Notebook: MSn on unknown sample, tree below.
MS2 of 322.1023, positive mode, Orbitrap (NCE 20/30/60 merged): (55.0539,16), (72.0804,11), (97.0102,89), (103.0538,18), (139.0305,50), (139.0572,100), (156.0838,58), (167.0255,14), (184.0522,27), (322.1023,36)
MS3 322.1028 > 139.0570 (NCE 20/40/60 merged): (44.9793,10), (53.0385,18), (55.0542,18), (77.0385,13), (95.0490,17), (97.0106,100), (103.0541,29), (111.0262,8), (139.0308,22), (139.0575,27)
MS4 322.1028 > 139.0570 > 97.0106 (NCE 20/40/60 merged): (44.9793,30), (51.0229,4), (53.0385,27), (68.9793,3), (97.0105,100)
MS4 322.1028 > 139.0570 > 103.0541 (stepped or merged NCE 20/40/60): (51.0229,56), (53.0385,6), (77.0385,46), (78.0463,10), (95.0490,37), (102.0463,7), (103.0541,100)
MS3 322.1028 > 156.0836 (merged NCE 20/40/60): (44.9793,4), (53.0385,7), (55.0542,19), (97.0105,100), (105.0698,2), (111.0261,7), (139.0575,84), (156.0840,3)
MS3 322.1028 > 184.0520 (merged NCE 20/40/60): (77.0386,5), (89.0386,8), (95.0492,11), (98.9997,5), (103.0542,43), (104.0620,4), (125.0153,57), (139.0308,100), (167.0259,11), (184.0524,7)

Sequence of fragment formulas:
C17H21ClNOS+ -(C9H10ClNO)-> C8H11S+ -(C3H6)-> C5H5S+
C17H21ClNOS+ -(C9H10ClNO)-> C8H11S+ -(H4S)-> C8H7+
C17H21ClNOS+ -(C9H7ClO)-> C8H14NS+
C17H21ClNOS+ -(C8H10S)-> C9H11ClNO+
Adduct	[M+H]+
Formula	C17H20ClNOS
Smiles	CC(C)(CNC(=O)CCc1cccc(Cl)c1)c1ccsc1
